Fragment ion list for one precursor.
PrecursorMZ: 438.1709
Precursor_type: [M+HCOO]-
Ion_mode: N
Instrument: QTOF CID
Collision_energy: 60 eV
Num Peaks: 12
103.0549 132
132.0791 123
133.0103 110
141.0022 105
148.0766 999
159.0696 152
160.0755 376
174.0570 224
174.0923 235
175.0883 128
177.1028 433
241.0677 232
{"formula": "C19H27N3O4S", "smiles": "O=C(NCCC(=O)N1CCS(=O)(=O)c2ccccc2C1)NC1CCCCC1"}
